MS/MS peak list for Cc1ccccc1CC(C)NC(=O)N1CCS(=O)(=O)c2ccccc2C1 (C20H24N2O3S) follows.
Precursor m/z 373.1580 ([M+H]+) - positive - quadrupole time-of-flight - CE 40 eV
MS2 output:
91.0545/0.06 [C7H7+]  105.0703/0.08 [C8H9+]  155.0166/0.04 [C7H7O2S+]  169.0325/0.13 [C8H9O2S+]  198.0590/1.00 [C9H12NO2S+]
